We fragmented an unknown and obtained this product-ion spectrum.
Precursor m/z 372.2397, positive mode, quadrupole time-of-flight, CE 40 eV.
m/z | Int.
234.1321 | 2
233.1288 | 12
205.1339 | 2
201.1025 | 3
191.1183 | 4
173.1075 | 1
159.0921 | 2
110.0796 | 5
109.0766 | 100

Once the [M+H]+ adduct is accounted for, M = 372.2397 - 1.0073 = 371.2324 Da.
Elemental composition C20H29N5O2 (+0.8 ppm, RDBE 9), picked from 29 formulas within 10 ppm.
Major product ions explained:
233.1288 C13H17N2O2+, loss of C7H13N3
201.1025 C12H13N2O+, loss of C8H17N3O
191.1183 C11H15N2O+, loss of C9H15N3O
109.0766 C6H9N2+, loss of C14H21N3O2
Fragments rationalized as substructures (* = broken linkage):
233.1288 *C(=O)C1C2CCC1(c1ccnn1CCOC)C2
201.1025 *CCn1nccc1C12CCC(C1)C2C(*)=O
109.0766 *Cc1cnn(C)c1C
These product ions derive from COCCn1nccc1C12CCC(C1)C2C(=O)N(C)Cc1cnn(C)c1C, molecular formula C20H29N5O2.
